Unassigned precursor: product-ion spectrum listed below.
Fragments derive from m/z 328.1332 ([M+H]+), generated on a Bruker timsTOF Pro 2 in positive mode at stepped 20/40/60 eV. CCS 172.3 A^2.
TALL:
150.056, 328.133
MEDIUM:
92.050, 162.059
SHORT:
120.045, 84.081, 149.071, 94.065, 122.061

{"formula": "C14H21N3O4S", "smiles": "Cc1ccc(C(=O)NC2CCCN(S(C)(=O)=O)C2)c(=O)n1C"}
